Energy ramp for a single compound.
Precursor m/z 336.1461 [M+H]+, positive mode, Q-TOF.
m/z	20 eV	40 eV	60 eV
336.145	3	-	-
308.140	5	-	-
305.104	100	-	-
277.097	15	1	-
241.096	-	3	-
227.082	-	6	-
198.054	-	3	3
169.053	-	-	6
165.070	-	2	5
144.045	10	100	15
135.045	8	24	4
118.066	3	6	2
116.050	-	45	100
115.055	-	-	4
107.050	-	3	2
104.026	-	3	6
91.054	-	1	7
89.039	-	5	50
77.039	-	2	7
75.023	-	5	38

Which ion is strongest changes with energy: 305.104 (C17H13N4O2+) at the low end, 116.050 (C8H6N+) at the high end.
- Top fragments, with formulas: 305.104 C17H13N4O2+; 144.045 C9H6NO+; 116.050 C8H6N+; 89.039 C7H5+; 75.023 C6H3+
- Based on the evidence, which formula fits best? C18H17N5O2
- Molecular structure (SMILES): CNC(=O)c1ccc(NC(=O)c2cccc(-n3ccnn3)c2)c(C)c1
